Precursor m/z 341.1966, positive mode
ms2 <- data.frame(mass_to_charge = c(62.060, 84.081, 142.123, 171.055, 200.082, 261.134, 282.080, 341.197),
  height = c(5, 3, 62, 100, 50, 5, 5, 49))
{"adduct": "[M+H]+", "candidate_formulas": "C19H24N4O2 (-1.8 ppm), C10H26FN8O2P (-2.1 ppm), C12H21FN10O (+2.8 ppm); 19 CHNOPSFCl formulas within 5 ppm", "formula": "C19H24N4O2", "fragments": "261.134 C13H17N4O2+, 200.082 C11H10N3O+, 171.055 C10H7N2O+, 142.123 C8H16NO+, 84.081 C5H10N+", "rdbe": "10", "groups": "urea, benzene ring, morpholine, pyrazole", "name": "N-(1-methyl-3-phenyl-1H-pyrazol-4-yl)-6-oxa-9-azaspiro[4.5]decane-9-carboxamide", "smiles": "Cn1cc(NC(=O)N2CCOC3(CCCC3)C2)c(-c2ccccc2)n1", "instrument": "Orbitrap ID-X", "collision_energy": "NCE 20"}
